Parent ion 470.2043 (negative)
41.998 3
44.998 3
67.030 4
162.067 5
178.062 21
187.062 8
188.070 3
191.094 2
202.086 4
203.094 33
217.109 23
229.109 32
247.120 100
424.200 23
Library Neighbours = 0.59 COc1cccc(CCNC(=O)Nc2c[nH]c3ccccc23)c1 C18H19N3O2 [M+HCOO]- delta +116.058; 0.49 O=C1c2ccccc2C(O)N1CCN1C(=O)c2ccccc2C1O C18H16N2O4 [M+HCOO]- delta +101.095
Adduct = [M+HCOO]-
Neutral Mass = 425.2063
Candidate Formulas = C18H32FNO9 (0.0 ppm), C22H27N5O4 (-0.5 ppm), C17H28ClN9O2 (+1.5 ppm); 46 CHNOPSFCl formulas within 5 ppm
Formula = C22H27N5O4
Precursor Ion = C23H28N5O6-
Fragments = 424.200 C22H26N5O4-, 247.120 C12H15N4O2-, 229.109 C12H13N4O-, 217.109 C11H13N4O-, 203.094 C10H11N4O-, 202.086 C10H10N4O-, 187.062 C9H7N4O-, 162.067 C8H8N3O-
Diagnostic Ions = 41.998 = cyanate
Name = 2-[5,6-DIMETHYL-2-(MORPHOLIN-4-YL)-4-OXO-3H,4H,5H-PYRROLO[3,2-D]PYRIMIDIN-3-YL]-N-(4-ETHOXYPHENYL)ACETAMIDE
Smiles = CCOc1ccc(NC(=O)Cn2c(N3CCOCC3)nc3cc(C)n(C)c3c2=O)cc1
Instrument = Orbitrap ID-X, MSn scans merged into one pseudo-MS2
Collision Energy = NCE 15/20/40/60 merged
